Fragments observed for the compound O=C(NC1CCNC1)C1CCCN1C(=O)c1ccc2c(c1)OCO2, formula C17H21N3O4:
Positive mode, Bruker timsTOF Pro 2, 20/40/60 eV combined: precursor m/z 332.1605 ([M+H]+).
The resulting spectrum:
[121.029, 181] <C7H5O2+>,
[149.024, 1000] <C8H5O3+>,
[218.082, 189] <C12H12NO3+>,
[246.077, 220] <C13H12NO4+>,
[314.150, 32] <C17H20N3O3+>,
[332.161, 200] <C17H22N3O4+>
